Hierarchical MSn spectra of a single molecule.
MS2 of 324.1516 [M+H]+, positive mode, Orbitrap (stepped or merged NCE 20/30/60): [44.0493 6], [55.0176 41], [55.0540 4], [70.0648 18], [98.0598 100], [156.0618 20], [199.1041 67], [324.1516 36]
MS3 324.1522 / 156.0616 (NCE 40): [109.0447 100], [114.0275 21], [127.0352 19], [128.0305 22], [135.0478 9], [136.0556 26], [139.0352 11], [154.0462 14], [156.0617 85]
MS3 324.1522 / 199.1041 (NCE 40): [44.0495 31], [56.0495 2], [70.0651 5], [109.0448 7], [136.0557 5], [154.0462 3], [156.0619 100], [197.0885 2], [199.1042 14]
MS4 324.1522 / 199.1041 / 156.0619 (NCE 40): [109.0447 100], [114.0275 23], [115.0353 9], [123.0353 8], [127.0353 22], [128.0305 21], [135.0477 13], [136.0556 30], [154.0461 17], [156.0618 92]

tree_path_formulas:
C16H20F2N3O2+, minus C8H12N2O2 gives C8H8F2N+
C16H20F2N3O2+, minus C6H7NO2 gives C10H13F2N2+, minus C2H5N gives C8H8F2N+
formula	C16H19F2N3O2
smiles	O=C1CCCC(C(=O)N2CCN(c3cccc(F)c3F)CC2)N1
